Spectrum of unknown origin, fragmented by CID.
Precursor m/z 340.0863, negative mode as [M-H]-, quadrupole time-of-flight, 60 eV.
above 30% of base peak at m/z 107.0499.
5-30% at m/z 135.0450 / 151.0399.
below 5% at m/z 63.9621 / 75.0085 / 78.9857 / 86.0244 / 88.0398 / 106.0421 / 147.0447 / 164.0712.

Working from [M-H]-: M = 340.0863 + 1.0073 = 341.0936 Da.
Exam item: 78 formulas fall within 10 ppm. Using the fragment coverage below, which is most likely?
C15H19NO6S +0.8 ppm, 100%
C13H21F2NO3S2 +1.4 ppm, 98%
C12H20FNO7S -2.6 ppm, 98%
C9H20N5O5PS +3.8 ppm, 100%
Fragment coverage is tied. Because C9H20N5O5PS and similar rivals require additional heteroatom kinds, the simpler C15H19NO6S is chosen (+0.8 ppm; RDBE 7).
How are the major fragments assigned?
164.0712 C9H10NO2-, loss of C6H8O4S
151.0399 C8H7O3-, loss of C7H11NO3S
135.0450 C8H7O2-, loss of C7H11NO4S
107.0499 C7H7O-, loss of C8H11NO5S
106.0421 C7H6O-, loss of C8H12NO5S
88.0398 C3H6NO2-, loss of C12H12O4S
78.9857 CH3O2S-, loss of C14H15NO4
Pieces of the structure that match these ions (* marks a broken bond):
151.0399 *OC(=O)c1cccc(C)c1O
135.0450 *C(=O)c1cccc(C)c1O
107.0499 *c1cccc(C)c1O
106.0421 *c1cccc(C)c1O
Pretty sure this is [(1,1-dioxo-1lambda6-thiolan-3-yl)(methyl)carbamoyl]methyl 2-hydroxy-3-methylbenzoate, C15H19NO6S, SMILES Cc1cccc(C(=O)OCC(=O)N(C)C2CCS(=O)(=O)C2)c1O.
